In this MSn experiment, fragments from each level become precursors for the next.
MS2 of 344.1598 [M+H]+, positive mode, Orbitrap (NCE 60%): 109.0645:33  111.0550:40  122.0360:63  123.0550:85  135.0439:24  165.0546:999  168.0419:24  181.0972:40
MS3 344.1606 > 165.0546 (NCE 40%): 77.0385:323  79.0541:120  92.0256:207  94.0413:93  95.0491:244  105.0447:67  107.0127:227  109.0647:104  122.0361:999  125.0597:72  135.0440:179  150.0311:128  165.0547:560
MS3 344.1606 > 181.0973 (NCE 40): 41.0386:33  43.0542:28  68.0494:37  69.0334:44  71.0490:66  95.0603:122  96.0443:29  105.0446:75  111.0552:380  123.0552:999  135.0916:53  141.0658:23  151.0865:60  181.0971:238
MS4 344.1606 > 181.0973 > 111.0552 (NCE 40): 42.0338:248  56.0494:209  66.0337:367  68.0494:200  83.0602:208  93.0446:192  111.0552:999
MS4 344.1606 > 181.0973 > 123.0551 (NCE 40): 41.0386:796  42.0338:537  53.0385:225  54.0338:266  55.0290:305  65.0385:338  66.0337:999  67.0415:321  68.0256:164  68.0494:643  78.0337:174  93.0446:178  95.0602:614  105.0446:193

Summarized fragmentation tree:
C18H22N3O4+ -(C9H13N3O)-> C9H9O3+
Q: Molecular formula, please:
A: C18H21N3O4
Q: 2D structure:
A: COc1ccc(C(=O)N2CC(Cn3nc(C)ccc3=O)C2)c(OC)c1
